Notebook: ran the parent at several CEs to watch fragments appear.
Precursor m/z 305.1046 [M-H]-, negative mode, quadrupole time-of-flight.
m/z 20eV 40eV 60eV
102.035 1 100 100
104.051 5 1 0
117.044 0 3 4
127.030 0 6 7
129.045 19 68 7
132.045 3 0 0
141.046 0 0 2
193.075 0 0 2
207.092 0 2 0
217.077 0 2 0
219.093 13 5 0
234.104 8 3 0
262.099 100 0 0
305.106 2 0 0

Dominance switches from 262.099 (C16H12N3O-) to 102.035 (C7H4N-) across the collision energy range.
FORMULA	C17H14N4O2
SMILES	NC(=O)C(NC(=O)c1cnc2ccccc2n1)c1ccccc1
